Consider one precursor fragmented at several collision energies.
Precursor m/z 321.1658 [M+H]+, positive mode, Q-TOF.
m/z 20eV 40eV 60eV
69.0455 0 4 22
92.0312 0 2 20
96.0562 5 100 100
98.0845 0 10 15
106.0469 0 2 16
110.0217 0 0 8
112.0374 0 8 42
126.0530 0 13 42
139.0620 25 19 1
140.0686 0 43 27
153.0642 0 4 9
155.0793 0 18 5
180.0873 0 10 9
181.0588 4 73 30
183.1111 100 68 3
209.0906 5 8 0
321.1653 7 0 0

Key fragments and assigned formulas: 183.1111 C7H14F3N2+, 181.0588 C6H8F3N2O+, 180.0873 C7H10N5O+, 155.0793 C5H10F3N2+, 140.0686 C5H9F3N+, 139.0620 C5H7N4O+, 126.0530 C4H7F3N+, 112.0374 C3H5F3N+. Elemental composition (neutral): C12H19F3N6O. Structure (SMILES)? Cn1cnc(CNC(=O)N2CCCN(CC(F)(F)F)CC2)n1. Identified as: N-[(1-methyl-1H-1,2,4-triazol-3-yl)methyl]-4-(2,2,2-trifluoroethyl)-1,4-diazepane-1-carboxamide.
